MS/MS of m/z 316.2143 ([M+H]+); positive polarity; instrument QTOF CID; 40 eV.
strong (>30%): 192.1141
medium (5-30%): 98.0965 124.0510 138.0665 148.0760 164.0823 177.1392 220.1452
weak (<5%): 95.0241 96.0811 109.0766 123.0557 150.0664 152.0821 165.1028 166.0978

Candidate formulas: C16H30ClN3O (-2.3 ppm), C17H25N5O (+3.5 ppm), C17H33NS2 (+5.0 ppm), C14H29N5OS (-7.2 ppm), C12H25F4N5 (+7.7 ppm); 10 CHNOPSFCl formulas within 10 ppm
From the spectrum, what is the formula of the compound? C17H25N5O
Best-matching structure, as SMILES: C(C)Oc1cc(N2CCC(Cn3nc(C)cc3C)CC2)ncn1
